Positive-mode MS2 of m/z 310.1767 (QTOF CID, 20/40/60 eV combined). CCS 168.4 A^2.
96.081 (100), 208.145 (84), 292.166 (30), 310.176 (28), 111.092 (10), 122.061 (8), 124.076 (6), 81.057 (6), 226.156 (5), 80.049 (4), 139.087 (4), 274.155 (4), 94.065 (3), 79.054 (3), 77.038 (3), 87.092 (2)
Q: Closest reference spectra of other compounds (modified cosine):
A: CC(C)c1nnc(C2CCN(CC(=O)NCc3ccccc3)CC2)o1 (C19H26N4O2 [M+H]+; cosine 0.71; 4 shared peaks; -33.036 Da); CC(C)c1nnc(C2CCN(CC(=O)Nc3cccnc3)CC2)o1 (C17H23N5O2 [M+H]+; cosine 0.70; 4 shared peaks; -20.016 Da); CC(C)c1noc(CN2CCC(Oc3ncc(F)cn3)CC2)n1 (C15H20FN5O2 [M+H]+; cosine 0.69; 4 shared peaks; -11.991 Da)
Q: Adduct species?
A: [M+H]+
Q: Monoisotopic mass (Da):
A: 309.1689
Q: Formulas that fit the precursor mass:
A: C15H23N3O4 (+1.8 ppm), C15H23F4NO (-7.0 ppm), C14H26F2NO2P (+8.1 ppm), C13H22F3N3O2 (+9.7 ppm); 21 CHNOPSFCl formulas within 10 ppm
Q: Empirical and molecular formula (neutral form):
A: C15H23N3O4
Q: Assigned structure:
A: C1CCN(C(=O)C2(O)CC2)CC1(O)Cc1nc(C(C)C)no1
